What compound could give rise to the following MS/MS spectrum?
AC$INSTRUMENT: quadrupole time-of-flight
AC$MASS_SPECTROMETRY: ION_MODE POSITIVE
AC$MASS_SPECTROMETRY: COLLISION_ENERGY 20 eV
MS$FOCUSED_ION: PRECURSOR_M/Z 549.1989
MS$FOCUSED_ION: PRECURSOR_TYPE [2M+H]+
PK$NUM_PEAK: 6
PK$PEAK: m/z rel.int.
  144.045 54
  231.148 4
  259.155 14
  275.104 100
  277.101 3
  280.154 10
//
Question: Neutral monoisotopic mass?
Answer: 274.0954
Question: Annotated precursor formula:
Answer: C28H29N4O8+
Question: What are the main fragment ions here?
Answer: 275.104 C14H15N2O4+, 144.045 C9H6NO+
Question: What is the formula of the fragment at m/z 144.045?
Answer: C9H6NO+
Question: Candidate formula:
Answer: C14H14N2O4
Question: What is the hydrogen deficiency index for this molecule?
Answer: 9
Question: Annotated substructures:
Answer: carboxylic acid; amide; benzene ring; indole; morpholine
Question: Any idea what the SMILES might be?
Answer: O=C(O)C1COCCN1C(=O)c1ccc2[nH]ccc2c1
